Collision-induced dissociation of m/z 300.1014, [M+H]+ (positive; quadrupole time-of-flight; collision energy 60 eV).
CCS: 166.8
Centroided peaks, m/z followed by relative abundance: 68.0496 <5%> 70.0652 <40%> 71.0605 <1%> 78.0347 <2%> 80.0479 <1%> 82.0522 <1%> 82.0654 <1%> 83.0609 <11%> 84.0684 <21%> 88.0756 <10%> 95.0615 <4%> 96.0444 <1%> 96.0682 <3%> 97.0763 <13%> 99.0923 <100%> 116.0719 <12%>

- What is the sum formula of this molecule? C12H17N3O4S
- Can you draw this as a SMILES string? COC(=O)CN1CCN(S(=O)(=O)c2cccnc2)CC1
- Give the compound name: methyl 2-[4-(pyridine-3-sulfonyl)piperazin-1-yl]acetate
